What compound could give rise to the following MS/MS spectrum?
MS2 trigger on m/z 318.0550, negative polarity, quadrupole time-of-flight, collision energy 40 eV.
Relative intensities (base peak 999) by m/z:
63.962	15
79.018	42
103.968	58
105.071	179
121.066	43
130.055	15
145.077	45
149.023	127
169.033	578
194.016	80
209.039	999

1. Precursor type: [M-H]-
2. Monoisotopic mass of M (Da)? 319.0627
3. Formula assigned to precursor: C14H12N3O4S-
4. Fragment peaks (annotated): 169.033 C8H9O2S-, 105.071 C8H9-
5. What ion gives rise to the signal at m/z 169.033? C8H9O2S-
6. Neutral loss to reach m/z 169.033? C6H3N3O2
7. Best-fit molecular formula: C14H13N3O4S
8. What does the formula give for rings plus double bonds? 10
9. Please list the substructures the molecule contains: sulfonamide, benzene ring, furan
10. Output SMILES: S(=O)(=O)(Nc1nnc(-c2ccco2)o1)c1cccc(CC)c1
